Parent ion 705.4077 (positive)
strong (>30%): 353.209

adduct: [2M+H]+
neutral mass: 352.2012
formula: C19H24N6O
fragments: 353.209 C19H25N6O+
instrument: Bruker timsTOF Pro 2
collision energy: 40 eV
ccs: 284.6
